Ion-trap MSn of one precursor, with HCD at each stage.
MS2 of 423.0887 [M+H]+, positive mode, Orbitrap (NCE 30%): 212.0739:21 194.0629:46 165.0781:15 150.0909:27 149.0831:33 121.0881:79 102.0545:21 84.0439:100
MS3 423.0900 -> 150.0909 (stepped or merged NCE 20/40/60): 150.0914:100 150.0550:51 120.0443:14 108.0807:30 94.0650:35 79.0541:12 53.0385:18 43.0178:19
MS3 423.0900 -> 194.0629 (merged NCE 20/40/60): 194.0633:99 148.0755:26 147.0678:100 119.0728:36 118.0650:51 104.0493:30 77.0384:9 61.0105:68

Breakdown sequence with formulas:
C15H23N2O8S2+ -(C5H11NO7S)-> C10H12NOS+
Q: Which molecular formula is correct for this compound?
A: C15H22N2O8S2
Q: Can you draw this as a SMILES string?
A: Cc1ccc(S(=O)(=O)NC(CCC(=O)O)C(=O)O)c(C)c1N(C)S(C)(=O)=O
